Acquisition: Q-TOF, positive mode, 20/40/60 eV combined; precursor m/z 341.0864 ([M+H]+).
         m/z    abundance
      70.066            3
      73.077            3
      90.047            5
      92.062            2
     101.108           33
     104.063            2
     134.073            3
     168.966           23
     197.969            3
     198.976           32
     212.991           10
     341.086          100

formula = C15H21BrN2O2
smiles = COc1ccc(Br)cc1CCC(=O)N(C)C1CCNC1
name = 3-(5-bromo-2-methoxyphenyl)-N-methyl-N-(pyrrolidin-3-yl)propanamide
